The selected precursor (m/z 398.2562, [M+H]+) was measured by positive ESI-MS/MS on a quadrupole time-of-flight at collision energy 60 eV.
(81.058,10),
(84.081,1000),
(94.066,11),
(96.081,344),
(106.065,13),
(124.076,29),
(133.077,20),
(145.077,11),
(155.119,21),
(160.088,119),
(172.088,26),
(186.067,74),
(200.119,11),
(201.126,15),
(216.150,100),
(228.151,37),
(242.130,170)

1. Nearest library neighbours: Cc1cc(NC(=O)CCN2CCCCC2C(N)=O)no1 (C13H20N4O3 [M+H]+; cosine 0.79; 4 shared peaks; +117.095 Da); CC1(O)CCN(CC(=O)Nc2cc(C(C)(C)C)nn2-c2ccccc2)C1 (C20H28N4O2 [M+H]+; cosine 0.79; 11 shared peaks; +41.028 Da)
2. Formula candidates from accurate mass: C16H33F2N5O4 (-2.9 ppm), C22H31N5O2 (+2.9 ppm), C19H35N5O2S (-5.6 ppm), C19H32F5N3 (-6.8 ppm), C14H30F3N9O (-9.1 ppm); 36 CHNOPSFCl formulas within 10 ppm
3. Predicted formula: C22H31N5O2
4. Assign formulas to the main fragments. 242.130 C14H16N3O+, 228.151 C14H18N3+, 216.150 C13H18N3+, 186.067 C10H8N3O+, 160.088 C9H10N3+, 96.081 C6H10N+, 84.081 C5H10N+
5. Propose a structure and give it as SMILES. CNC(=O)C1CCCCN1CC(=O)Nc1cc(C(C)(C)C)nn1-c1ccccc1
6. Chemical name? 1-{[(3-tert-butyl-1-phenyl-1H-pyrazol-5-yl)carbamoyl]methyl}-N-methylpiperidine-2-carboxamide
